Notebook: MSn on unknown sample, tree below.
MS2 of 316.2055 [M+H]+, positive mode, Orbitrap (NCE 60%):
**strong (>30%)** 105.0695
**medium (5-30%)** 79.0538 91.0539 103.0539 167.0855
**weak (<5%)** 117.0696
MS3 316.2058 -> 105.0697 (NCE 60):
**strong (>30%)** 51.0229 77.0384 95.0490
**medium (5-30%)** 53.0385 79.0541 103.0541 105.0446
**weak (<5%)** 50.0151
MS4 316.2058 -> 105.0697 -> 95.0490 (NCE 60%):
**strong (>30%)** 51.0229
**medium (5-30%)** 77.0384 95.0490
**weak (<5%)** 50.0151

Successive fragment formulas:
C23H26N+ -(C15H17N)-> C8H9+
formula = C23H25N
name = fendiline
smiles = CC(NCCC(c1ccccc1)c1ccccc1)c1ccccc1
